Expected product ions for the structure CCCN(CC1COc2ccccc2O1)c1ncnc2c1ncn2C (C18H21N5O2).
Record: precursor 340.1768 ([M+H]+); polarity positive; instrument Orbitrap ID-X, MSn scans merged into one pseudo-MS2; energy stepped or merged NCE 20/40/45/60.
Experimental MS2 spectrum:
**ABUNDANT (>30%)** 174.0775 [C8H8N5+], 188.0931 [C9H10N5+], 190.1087 [C9H12N5+], 216.1245 [C11H14N5+], 232.1558 [C12H18N5+], 340.1769 [C18H22N5O2+]
**LESS ABUNDANT (5-30%)** 42.0339, 56.0495 [C3H6N+], 106.0399, 122.0586, 133.0508 [C6H5N4+], 149.0696 [C6H7N5+], 162.0774 [C7H8N5+], 163.0978, 173.0823 [C9H9N4+]
**LOW ABUNDANCE (<5%)** 150.0774 [C6H8N5+]
